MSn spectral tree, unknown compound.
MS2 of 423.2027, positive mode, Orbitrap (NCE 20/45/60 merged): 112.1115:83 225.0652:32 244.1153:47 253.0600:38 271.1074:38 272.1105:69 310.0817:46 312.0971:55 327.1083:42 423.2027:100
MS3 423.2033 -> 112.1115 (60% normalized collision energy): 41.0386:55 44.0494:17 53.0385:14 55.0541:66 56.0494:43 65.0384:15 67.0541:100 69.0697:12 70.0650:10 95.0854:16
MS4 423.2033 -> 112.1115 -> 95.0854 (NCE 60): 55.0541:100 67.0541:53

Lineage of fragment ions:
C23H27N4O4+ -(C16H13N3O4)-> C7H14N+ -(H3N)-> C7H11+
{"adduct": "[M+H]+", "formula": "C23H26N4O4", "name": "N-CYCLOHEPTYL-1-(4-METHOXYPHENYL)-3-METHYL-2,4-DIOXO-1H,2H,3H,4H-PYRIDO[2,3-D]PYRIMIDINE-6-CARBOXAMIDE", "smiles": "COc1ccc(-n2c(=O)n(C)c(=O)c3cc(C(=O)NC4CCCCCC4)cnc32)cc1"}
